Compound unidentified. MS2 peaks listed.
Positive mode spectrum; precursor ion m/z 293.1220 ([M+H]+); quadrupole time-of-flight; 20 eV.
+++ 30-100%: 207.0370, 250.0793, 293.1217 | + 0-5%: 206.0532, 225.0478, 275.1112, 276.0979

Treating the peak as [M+H]+ leaves a neutral of 293.1220 - 1.0073 = 292.1147 Da.
Elemental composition C14H14F2N4O (+4.0 ppm, RDBE 9), picked from 30 formulas within 10 ppm.
Taking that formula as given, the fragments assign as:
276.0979 C14H12F2N3O+, loss of ammonia (H3N)
275.1112 C14H13F2N4+, loss of water (H2O)
250.0793 C12H10F2N3O+, loss of C2H5N
207.0370 C10H5F2N2O+, loss of C4H10N2
Bond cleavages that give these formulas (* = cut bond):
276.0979 *CCN(CC*)C(=O)c1ccn(-c2c(F)cccc2F)n1
207.0370 *C(=O)c1ccn(-c2c(F)cccc2F)n1
The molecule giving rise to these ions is O=C(c1ccn(-c2c(F)cccc2F)n1)N1CCNCC1 (C14H14F2N4O).
